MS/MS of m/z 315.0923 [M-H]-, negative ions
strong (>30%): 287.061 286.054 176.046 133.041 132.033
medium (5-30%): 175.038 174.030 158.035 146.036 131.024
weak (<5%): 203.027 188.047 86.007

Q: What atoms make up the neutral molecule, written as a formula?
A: C15H16N4O2S
Q: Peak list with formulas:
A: 287.061 C13H11N4O2S-, 286.054 C13H10N4O2S-, 176.046 C8H6N3O2-, 175.038 C8H5N3O2-, 158.035 C8H4N3O-, 133.041 C7H5N2O-, 132.033 C7H4N2O-, 131.024 C7H3N2O-
Q: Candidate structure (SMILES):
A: CCOc1nc2cc(C(=O)NCc3cnc(C)s3)ccc2[nH]1
Q: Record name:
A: 2-ethoxy-N-[(2-methyl-1,3-thiazol-5-yl)methyl]-1H-1,3-benzodiazole-5-carboxamide
Q: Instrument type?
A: Bruker timsTOF Pro 2
Q: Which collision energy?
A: 40 eV
Q: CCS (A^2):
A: 184.2
